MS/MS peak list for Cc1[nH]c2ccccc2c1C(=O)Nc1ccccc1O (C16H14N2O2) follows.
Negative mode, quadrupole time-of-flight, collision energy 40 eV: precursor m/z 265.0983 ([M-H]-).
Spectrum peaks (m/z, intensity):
m/e       Abund     annotation
=============================
134.025   31        C7H4NO2-
130.066   100       C9H8N-
129.058   5         C9H7N-
108.045   14        C6H6NO-
